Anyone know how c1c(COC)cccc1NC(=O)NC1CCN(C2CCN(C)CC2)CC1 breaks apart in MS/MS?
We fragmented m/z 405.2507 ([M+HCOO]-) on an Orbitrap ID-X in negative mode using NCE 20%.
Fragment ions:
44.9977 (100), 136.0762 (13, C8H10NO-), 359.2452 (18, C20H31N4O2-)
